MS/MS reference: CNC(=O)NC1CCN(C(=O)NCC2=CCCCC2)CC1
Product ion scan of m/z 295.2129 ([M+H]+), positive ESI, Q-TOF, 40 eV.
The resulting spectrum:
82.0660 / 7; 84.0816 / 73; 95.0858 / 9; 99.0560 / 12; 101.1081 / 10; 110.0605 / 5; 127.0871 / 100; 153.0667 / 38
CCS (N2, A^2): 172.7
